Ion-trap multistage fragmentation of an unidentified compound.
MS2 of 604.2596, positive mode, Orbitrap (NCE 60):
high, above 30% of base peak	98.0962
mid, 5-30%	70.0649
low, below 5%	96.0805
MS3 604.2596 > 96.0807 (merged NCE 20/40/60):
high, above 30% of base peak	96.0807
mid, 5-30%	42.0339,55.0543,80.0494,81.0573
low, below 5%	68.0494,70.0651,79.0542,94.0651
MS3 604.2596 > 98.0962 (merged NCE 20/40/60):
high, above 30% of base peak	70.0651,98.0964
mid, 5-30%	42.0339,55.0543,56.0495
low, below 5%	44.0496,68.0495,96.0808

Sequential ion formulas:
C32H36ClFN7O2+ -(C26H26ClFN6O2)-> C6H10N+
C32H36ClFN7O2+ -(C26H24ClFN6O2)-> C6H12N+
By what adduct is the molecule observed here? [M+H]+. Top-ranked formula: C32H35ClFN7O2. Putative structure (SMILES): C=C(F)C(=O)N1CCN(c2nc(OCC3CCCN3C)nc3c2CCN(c2cccc4cccc(Cl)c24)C3)CC1CC#N.
